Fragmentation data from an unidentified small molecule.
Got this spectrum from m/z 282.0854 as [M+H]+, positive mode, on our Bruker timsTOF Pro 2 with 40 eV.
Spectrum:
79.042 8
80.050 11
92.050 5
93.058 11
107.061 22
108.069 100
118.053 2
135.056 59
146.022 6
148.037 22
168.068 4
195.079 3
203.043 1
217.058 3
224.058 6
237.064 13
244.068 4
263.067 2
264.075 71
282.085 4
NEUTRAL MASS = 281.0776
PRECURSOR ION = C13H11F3N3O+
FRAGMENTS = 264.075 C13H9F3N3+; 135.056 C7H7N2O+; 108.069 C6H8N2+
FORMULA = C13H10F3N3O
GROUPS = amide, pyridine, trifluoromethyl
SMILES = O=C(NCc1ccncc1)c1ccc(C(F)(F)F)cn1
NAME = N-[(pyridin-4-yl)methyl]-5-(trifluoromethyl)pyridine-2-carboxamide
